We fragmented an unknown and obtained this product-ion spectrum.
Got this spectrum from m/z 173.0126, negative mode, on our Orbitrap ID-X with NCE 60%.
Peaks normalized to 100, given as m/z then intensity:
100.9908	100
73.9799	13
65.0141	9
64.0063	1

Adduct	[M-H]-
Formula	C6H7ClN2O2
Groups	carboxylic acid, pyrazole, aryl chloride
Smiles	O=C(O)CCn1cc(Cl)cn1
